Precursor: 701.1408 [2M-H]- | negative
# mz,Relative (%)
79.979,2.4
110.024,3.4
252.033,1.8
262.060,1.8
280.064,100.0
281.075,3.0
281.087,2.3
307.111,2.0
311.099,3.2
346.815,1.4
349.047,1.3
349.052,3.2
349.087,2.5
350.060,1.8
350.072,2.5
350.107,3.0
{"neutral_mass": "351.0752", "formula": "C14H16F3NO4S", "groups": "amide, sulfone, alcohol, benzene ring, pyrrolidine, trifluoromethyl", "smiles": "OC1(C(F)(F)F)CCN(C(=O)c2ccc(C)c(S(C)(=O)=O)c2)C1", "instrument": "Bruker timsTOF Pro 2", "collision_energy": "40 eV", "ccs": "235.4"}
